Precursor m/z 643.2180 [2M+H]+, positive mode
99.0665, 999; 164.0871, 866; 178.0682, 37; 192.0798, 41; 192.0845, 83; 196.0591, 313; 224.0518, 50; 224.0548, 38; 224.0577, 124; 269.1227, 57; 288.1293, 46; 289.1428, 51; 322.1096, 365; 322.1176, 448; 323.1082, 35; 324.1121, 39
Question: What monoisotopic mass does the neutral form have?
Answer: 321.1060
Question: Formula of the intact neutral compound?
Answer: C14H16FN5OS
Question: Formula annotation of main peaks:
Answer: 196.0591 C10H11FNS+, 164.0871 C10H11FN+, 99.0665 C3H7N4+
Question: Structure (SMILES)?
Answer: Cn1c(N)nnc1SC1CCCN(c2ccccc2F)C1=O
Question: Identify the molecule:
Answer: 3-[(5-amino-4-methyl-4H-1,2,4-triazol-3-yl)sulfanyl]-1-(2-fluorophenyl)piperidin-2-one
Question: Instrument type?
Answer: Bruker timsTOF Pro 2
Question: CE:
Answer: 60 eV
Question: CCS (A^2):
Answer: 239.0
